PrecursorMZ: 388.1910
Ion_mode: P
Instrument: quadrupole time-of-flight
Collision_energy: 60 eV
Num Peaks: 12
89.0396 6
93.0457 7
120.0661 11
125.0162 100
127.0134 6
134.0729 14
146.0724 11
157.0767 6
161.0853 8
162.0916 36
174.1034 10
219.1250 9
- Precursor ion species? [M+H]+
- Candidate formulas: C10H29N9O3S2 (+0.6 ppm), C17H26F5NO3 (+1.1 ppm), C20H26ClN5O (+2.9 ppm), C14H28ClF2N5O3 (-3.0 ppm), C14H31ClFN5O2S (-8.7 ppm); 76 CHNOPSFCl formulas within 10 ppm
- Which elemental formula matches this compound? C20H26ClN5O
- Structurally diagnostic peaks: 125.0162 = chlorobenzyl
- RDBE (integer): 10
- Predicted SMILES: Cc1nc(C(=O)N(C)C)nc(N2CCC(NCc3cccc(Cl)c3)C2)c1C
